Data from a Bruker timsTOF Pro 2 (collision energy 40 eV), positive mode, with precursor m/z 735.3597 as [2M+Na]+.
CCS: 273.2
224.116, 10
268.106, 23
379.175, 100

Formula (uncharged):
C19H24N4O3
Functional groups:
carboxylic acid; amide; benzene ring; piperidine
Assigned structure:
Cc1nc(C(=O)N2CCCCC2C(=O)O)nn1-c1ccccc1C(C)C
